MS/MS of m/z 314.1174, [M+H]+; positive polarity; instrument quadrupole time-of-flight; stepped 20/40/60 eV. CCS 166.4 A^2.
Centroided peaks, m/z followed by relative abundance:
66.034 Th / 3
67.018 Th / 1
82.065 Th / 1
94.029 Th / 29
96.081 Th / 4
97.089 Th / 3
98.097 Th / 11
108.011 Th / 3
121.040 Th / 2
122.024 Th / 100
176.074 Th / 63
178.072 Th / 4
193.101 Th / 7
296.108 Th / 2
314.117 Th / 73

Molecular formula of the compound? C13H19N3O4S
What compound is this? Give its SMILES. CS(=O)(=O)N1CCC(CNC(=O)c2cccnc2O)CC1
Molecule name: 2-hydroxy-N-[(1-methanesulfonylpiperidin-4-yl)methyl]pyridine-3-carboxamide
